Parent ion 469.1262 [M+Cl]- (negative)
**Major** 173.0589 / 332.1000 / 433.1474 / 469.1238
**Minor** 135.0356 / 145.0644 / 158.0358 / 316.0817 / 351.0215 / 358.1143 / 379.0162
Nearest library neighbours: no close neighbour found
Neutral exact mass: 434.1566
Which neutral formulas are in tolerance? C15H29ClF2N4O4S (+0.4 ppm), C21H21F3N4O3 (+0.5 ppm), C27H22N4S (+0.6 ppm), C15H27Cl2F3N6O (-1.7 ppm), C15H31O12P (+3.4 ppm); 105 CHNOPSFCl formulas within 5 ppm
Molecular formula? C21H21F3N4O3
Formula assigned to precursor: C21H21ClF3N4O3-
Which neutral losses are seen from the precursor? ClH (hydrogen chloride) to 433.1474
Can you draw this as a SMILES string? Cc1nc2ccc(NCc3cccc(C(F)(F)F)c3)cc2n(CCNC(=O)CO)c1=O
Instrument: Orbitrap ID-X, MSn scans merged into one pseudo-MS2
Which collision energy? merged NCE 20/30/40/60
